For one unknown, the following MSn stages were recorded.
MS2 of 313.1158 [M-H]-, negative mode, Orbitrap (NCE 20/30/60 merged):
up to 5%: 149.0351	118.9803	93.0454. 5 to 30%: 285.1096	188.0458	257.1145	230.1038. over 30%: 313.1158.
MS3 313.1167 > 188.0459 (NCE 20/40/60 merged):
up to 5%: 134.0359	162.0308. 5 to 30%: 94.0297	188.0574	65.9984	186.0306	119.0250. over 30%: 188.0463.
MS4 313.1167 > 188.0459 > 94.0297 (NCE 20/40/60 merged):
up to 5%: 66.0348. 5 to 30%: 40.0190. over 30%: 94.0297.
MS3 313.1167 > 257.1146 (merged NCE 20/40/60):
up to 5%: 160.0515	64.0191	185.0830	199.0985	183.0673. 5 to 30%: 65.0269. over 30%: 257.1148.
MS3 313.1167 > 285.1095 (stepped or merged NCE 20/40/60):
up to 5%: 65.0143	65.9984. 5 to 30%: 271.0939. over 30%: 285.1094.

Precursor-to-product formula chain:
C13H13N8O2- -(CN2O)-> C12H13N6O-
C13H13N8O2- -(N2)-> C13H13N6O2-
{"formula": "C13H14N8O2", "class": "Amines", "smiles": "C1CN(c2cc(-n3[nH]cc(-n4ccnn4)c3=O)ncn2)CCO1", "name": "Molidustat"}
